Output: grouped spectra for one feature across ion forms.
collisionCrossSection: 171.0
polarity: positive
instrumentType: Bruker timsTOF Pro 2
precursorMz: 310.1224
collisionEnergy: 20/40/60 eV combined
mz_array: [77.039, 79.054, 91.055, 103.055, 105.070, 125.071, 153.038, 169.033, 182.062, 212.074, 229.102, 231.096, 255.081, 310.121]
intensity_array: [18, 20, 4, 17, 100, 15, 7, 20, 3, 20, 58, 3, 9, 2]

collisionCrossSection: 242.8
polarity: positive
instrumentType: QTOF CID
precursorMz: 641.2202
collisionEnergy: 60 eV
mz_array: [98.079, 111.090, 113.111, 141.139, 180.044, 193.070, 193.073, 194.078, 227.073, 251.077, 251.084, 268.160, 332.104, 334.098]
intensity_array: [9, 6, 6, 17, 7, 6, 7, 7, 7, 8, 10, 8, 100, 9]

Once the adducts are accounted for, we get 309.1151 from 310.1224 as [M+H]+; 309.1155 from 641.2202 as [2M+Na]+.
FORMULA	C14H19N3O3S
FRAGMENTS	from the [2M+Na]+ precursor, 332.104 C14H19N3NaO3S+; 180.044 C4H10N3O3S+
SMILES	C#CCNC(=O)NCCNS(=O)(=O)c1cc(C)ccc1C
NAME	1-[2-(2,5-dimethylbenzenesulfonamido)ethyl]-3-(prop-2-yn-1-yl)urea
